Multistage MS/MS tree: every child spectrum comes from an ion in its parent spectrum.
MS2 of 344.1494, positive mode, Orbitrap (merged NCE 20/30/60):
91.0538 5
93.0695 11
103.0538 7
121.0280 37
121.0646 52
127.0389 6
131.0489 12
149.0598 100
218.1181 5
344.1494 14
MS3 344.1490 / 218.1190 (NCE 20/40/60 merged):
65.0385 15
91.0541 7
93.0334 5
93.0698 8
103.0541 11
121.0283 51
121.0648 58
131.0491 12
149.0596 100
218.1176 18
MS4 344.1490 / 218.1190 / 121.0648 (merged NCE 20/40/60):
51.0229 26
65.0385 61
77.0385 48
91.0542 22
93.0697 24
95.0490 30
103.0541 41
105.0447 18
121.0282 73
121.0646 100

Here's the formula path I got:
C19H22NO5+, minus C6H6O3 gives C13H16NO2+, minus C5H7NO gives C8H9O+
- What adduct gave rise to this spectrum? [M+H]+
- Top-ranked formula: C19H21NO5
- Inferred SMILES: CCOc1ccccc1C(=O)N1CCC(Oc2cc(C)oc(=O)c2)C1
